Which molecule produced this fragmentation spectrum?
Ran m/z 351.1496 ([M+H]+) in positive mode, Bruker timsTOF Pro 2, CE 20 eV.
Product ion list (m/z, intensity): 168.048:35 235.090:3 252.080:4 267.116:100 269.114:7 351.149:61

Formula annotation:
C16H22N4O3S
What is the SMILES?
COC1CC(c2nnc(C)o2)N(C(=O)c2csc(CC(C)C)n2)C1
Which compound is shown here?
2-[(2R,4R)-4-methoxy-1-[2-(2-methylpropyl)-1,3-thiazole-4-carbonyl]pyrrolidin-2-yl]-5-methyl-1,3,4-oxadiazole
